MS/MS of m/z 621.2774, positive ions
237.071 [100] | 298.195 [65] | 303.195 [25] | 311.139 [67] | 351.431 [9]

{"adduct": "[2M+H]+", "neutral_mass": "310.1351", "formula": "C15H22N2O3S", "rdbe": "6", "instrument": "Bruker timsTOF Pro 2", "collision_energy": "40 eV", "ccs": "241.0"}
